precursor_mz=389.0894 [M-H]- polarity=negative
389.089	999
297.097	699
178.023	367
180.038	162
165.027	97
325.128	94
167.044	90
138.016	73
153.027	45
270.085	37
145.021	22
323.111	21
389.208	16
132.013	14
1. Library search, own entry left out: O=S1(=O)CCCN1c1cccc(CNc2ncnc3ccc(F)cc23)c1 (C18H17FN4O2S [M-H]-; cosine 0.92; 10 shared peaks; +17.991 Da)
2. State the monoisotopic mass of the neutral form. 390.0962
3. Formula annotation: C18H16F2N4O2S
4. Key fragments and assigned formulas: 297.097 C16H11F2N4-; 180.038 C8H4F2N3-; 178.023 C8H2F2N3-
5. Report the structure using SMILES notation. O=S1(=O)CCCN1c1cccc(CNc2ncnc3cc(F)c(F)cc23)c1
6. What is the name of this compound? 2-(3-{[(6,7-difluoroquinazolin-4-yl)amino]methyl}phenyl)-1lambda6,2-thiazolidine-1,1-dione
7. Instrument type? Bruker timsTOF Pro 2
8. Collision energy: 20/40/60 eV combined
9. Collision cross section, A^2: 184.4
